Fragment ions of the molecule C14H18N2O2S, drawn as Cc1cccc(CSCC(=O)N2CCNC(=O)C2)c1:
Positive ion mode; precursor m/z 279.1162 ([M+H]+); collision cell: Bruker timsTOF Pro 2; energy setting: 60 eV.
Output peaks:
mass_to_charge = { 77.0385, 79.0541, 85.0101, 103.0546, 105.0699, 112.0207 };
intensity = { 73, 61, 5, 42, 100, 7 };
assignment = ["C6H5+", "C6H7+", "", "C8H7+", "C8H9+", "C5H6NS+"]
CCS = 158.6
